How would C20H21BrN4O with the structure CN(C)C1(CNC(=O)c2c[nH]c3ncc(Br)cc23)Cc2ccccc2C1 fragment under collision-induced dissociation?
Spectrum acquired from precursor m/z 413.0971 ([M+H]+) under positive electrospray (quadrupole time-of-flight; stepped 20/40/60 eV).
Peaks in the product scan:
**s (above 30% of base peak)** 129.0703 [C10H9+], 222.9510 [C8H4BrN2O+], 413.0987 [C20H22BrN4O+]
**m (5-30%)** 127.0551 [C10H7+], 128.0626 [C10H8+], 368.0403 [C18H15BrN3O+]
**w (below 5%)** 144.0326 [C8H4N2O+], 194.9560 [C7H4BrN2+], 251.9774 [C9H7BrN3O+]
